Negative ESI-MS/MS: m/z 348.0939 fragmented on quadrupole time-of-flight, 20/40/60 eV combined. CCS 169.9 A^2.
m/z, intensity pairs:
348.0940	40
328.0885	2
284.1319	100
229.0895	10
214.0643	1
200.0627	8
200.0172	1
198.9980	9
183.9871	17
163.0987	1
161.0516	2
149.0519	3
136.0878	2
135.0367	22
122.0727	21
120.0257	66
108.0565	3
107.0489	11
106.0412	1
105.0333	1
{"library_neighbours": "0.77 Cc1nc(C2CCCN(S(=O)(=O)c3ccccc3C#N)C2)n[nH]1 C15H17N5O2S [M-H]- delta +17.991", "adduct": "[M-H]-", "candidate_formulas": "C15H16FN5O2S (+0.9 ppm), C11H16FN5O7 (-6.3 ppm), C10H23NO10S (-8.9 ppm); 83 CHNOPSFCl formulas within 10 ppm", "formula": "C15H16FN5O2S", "rdbe": "10", "smiles": "CN1CCN(S(=O)(=O)c2ccc(F)cc2C#N)CC1c1ncc[nH]1"}
